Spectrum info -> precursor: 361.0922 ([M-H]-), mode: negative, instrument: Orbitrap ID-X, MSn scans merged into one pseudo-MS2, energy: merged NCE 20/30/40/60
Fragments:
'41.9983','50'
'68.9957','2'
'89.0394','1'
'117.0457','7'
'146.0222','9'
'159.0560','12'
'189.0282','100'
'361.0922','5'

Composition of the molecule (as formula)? C17H13F3N4O2
Can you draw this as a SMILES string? O=C(NCCc1nnc(-c2ccccc2)o1)c1ccnc(C(F)(F)F)c1
